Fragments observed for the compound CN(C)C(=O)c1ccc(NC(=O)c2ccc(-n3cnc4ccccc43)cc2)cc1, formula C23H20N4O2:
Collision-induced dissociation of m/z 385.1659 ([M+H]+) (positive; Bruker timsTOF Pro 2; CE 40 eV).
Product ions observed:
72.045	4
121.029	6
193.077	3
194.084	2
221.072	100
340.109	17
385.167	3
Collision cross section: 192.3
